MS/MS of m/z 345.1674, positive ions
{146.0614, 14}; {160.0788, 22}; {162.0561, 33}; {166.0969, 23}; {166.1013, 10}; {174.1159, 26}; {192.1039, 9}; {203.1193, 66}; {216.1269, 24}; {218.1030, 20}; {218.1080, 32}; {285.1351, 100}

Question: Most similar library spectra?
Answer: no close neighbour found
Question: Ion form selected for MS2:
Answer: [M+H]+
Question: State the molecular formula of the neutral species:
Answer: C16H20N6O3
Question: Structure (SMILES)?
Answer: COC(=O)c1ccc(N2CCN(C(=O)Cn3cnnn3)C(C)C2)cc1
Question: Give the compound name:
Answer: methyl 4-{3-methyl-4-[2-(1H-1,2,3,4-tetrazol-1-yl)acetyl]piperazin-1-yl}benzoate
Question: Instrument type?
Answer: Bruker timsTOF Pro 2
Question: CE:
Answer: 40 eV
Question: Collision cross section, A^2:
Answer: 181.9
